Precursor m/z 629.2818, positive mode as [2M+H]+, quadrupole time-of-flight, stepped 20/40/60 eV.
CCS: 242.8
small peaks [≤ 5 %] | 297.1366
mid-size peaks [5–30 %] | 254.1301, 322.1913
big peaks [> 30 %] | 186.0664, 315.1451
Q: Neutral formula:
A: C16H18N4O3
Q: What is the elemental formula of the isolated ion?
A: C32H37N8O6+
Q: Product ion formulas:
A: 315.1451 C16H19N4O3+, 254.1301 C15H16N3O+, 186.0664 C10H8N3O+
Q: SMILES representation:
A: Cc1nnc(-c2ccc(C(=O)N3CCCC(C(=O)O)C3)cc2)[nH]1
Q: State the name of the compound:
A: 1-[4-(5-methyl-4H-1,2,4-triazol-3-yl)benzoyl]piperidine-3-carboxylic acid
